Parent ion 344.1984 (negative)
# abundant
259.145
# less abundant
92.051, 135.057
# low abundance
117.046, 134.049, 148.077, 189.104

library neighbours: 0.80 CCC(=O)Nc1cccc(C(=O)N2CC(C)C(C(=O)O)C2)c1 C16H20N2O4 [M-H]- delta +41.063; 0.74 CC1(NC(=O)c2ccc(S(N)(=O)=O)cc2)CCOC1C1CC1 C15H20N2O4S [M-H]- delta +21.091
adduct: [M-H]-
neutral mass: 345.2052
candidate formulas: C19H27N3O3 (+1.3 ppm), C16H28FN3O4 (-2.1 ppm), C9H25F2N9O3 (+2.4 ppm), C17H32NO4P (-3.5 ppm), C14H25F2N7O (-9.2 ppm); 27 CHNOPSFCl formulas within 10 ppm
formula: C19H27N3O3
fragments: 259.145 C15H19N2O2-, 135.057 C7H7N2O-, 92.051 C6H6N-
smiles: CC(C)NC(=O)Nc1cccc(C(=O)NC2(C)CCOC2C2CC2)c1
instrument: Bruker timsTOF Pro 2
collision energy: 40 eV
ccs: 193.3
